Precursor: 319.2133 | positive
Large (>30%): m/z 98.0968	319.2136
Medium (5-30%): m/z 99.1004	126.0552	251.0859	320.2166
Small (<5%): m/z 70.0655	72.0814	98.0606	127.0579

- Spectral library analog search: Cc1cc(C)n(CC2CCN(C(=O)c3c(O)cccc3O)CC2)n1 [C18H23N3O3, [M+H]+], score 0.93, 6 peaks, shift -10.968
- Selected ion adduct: [M+H]+
- Candidate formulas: C17H26N4O2 (+1.4 ppm), C15H31N2O3P (-3.8 ppm), C16H30O6 (+5.6 ppm), C17H31FO2S (+9.9 ppm), C12H24F2N8 (-10.0 ppm); 15 CHNOPSFCl formulas within 10 ppm
- State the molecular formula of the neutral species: C17H26N4O2
- Elemental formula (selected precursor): C17H27N4O2+
- Exercise: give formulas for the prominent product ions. 98.0968 C6H12N+; 98.0606 C5H8NO+
- Tentative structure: CN1CCCC(N2CCN(C(=O)c3ocnc3C3CC3)CC2)C1
- Instrument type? Bruker timsTOF Pro 2
- Energy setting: 20 eV
- Collision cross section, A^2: 171.8
